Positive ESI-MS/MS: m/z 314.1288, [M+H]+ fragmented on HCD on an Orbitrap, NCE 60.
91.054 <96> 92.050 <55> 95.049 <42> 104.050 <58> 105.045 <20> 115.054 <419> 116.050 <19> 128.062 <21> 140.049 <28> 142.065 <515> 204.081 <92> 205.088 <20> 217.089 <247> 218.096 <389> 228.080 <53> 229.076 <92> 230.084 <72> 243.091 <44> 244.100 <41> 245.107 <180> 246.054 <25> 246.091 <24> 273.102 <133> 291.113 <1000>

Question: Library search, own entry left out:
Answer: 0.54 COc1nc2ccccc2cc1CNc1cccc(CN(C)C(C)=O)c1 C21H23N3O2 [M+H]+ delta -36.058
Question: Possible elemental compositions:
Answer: C20H15N3O (0.0 ppm), C13H25Cl2NO3 (+1.2 ppm), C9H18ClF2N7O (-4.5 ppm), C13H12FN9 (+5.0 ppm); 20 CHNOPSFCl formulas within 5 ppm
Question: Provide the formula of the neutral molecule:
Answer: C20H15N3O
Question: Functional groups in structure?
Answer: ketone; nitrile; benzene ring; pyrazole
Question: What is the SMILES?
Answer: N#CCC(=O)c1nn(-c2ccccc2)c2c1CCc1ccccc1-2
